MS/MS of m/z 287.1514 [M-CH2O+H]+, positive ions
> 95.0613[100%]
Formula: C16H20N4O3
Fragments: 95.0613 C5H7N2+
Smiles: COCCn1ccc(NC(=O)C2NCCOc3ccccc32)n1
Instrument: Bruker timsTOF Pro 2
Collision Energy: 40 eV
Ccs: 170.7
